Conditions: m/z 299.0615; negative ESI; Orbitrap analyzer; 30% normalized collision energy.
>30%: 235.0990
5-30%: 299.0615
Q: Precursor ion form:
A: [M-H]-
Q: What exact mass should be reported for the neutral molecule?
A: 300.0681
Q: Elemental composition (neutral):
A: C14H12N4O2S
Q: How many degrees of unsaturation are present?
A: 11
Q: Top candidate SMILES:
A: O=S(=O)(Nc1ccccn1)c1ccc(-n2cccn2)cc1
